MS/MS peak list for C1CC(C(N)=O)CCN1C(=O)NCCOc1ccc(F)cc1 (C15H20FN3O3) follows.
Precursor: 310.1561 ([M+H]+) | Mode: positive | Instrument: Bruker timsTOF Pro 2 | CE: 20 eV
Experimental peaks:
84.081 (rel. 4) / 110.060 (rel. 3) / 112.076 (rel. 83) / 127.087 (rel. 22) / 129.103 (rel. 10) / 155.082 (rel. 100) / 198.124 (rel. 4) / 310.157 (rel. 44)
Collision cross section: 171.7
